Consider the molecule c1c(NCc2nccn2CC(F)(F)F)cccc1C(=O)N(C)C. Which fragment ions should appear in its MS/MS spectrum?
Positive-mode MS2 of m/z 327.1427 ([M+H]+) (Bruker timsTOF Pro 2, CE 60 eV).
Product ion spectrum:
++ (5 to 30%): 170.0717 [C10H8N3+] 104.0497 [C7H6N+] 95.0611 171.0788 132.0451 [C8H6NO+] | +++ (over 30%): 163.0484 [C6H6F3N2+] 151.0483 [C5H6F3N2+]
Collision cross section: 167.4
